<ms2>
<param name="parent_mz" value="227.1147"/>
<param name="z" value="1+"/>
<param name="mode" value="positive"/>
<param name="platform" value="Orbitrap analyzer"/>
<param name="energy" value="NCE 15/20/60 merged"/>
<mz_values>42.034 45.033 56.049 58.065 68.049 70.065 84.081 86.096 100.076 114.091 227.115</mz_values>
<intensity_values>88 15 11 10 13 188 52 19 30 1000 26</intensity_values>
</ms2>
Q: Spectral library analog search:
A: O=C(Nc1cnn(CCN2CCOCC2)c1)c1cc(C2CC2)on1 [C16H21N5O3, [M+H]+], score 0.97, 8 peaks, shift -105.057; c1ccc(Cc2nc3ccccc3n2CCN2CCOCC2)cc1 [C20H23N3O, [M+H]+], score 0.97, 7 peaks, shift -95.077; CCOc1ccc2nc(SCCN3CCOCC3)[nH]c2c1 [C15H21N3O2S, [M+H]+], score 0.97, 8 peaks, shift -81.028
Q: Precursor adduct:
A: [M+H]+
Q: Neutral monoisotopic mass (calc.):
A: 226.1066
Q: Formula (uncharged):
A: C9H14N4O3
Q: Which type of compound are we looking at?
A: Imidazoles
Q: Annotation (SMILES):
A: O=[N+]([O-])c1cncn1CCN1CCOCC1
Q: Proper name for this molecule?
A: Nimorazole
